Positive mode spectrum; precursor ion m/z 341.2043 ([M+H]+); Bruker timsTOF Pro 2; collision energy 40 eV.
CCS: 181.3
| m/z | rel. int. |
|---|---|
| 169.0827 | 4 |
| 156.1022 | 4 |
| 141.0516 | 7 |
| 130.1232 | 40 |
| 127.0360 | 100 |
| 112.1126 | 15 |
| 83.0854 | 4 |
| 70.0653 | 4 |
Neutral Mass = 340.1962
Candidate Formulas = C13H32N4O2S2 (+1.0 ppm), C18H26F2N2O2 (+2.3 ppm), C16H31F2O3P (-2.5 ppm), C13H27ClF2N6 (+4.8 ppm), C21H25FN2O (+5.7 ppm); 32 CHNOPSFCl formulas within 10 ppm
Formula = C18H26F2N2O2
Fragments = 169.0827 C10H11F2+, 156.1022 C8H14NO2+, 130.1232 C7H16NO+, 127.0360 C7H5F2+, 112.1126 C7H14N+, 83.0854 C6H11+, 70.0653 C4H8N+
Smiles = C(=O)(NC(c1ccc(F)cc1F)C(C)C)N1CCC(C)(CO)CC1
Name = N-[1-(2,4-difluorophenyl)-2-methylpropyl]-4-(hydroxymethyl)-4-methylpiperidine-1-carboxamide
